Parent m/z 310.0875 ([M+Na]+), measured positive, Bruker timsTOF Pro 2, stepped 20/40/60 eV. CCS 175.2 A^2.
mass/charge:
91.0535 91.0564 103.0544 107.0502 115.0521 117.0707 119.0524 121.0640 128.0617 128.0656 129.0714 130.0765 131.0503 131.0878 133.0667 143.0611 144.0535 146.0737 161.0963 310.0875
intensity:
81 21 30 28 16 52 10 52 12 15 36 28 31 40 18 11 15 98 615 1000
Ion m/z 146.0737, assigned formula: C10H10O+
Precursor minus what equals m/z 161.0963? C5H4NNaOS
Is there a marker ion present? 91.0535 = benzyl/tropylium
Provide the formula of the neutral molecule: C16H17NO2S
What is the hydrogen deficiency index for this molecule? 9
Proposed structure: COc1ccc(C(NC(=O)c2cccs2)C2CC2)cc1
